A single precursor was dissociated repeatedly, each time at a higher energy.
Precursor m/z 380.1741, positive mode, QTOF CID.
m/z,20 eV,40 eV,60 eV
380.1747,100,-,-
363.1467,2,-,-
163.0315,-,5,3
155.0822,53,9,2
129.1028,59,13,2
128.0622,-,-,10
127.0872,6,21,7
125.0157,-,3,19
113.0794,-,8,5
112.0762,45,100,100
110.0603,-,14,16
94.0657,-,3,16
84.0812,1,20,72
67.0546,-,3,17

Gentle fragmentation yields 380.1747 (C19H27ClN3O3+) as the main ion, while stronger fragmentation makes 112.0762 (C6H10NO+) the main ion.
{"adduct": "[M+H]+", "fragments": "155.0822 C7H11N2O2+, 129.1028 C6H13N2O+, 127.0872 C6H11N2O+, 125.0157 C7H6Cl+, 112.0762 C6H10NO+, 110.0603 C6H8NO+, 94.0657 C6H8N+, 84.0812 C5H10N+", "formula": "C19H26ClN3O3", "name": "N1-{[4-(3-chlorophenyl)oxan-4-yl]methyl}piperidine-1,4-dicarboxamide", "smiles": "NC(=O)C1CCN(C(=O)NCC2(c3cccc(Cl)c3)CCOCC2)CC1"}
